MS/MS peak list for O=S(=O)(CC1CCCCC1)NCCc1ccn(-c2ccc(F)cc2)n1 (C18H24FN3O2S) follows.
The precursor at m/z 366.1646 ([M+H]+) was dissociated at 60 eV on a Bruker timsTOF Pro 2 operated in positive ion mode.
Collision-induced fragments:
* 95.030;29%
* 109.045;72%
* 122.041;29%
* 135.053;29%
* 136.056;31%
* 148.057;34%
* 162.071;33%
* 189.083;100%
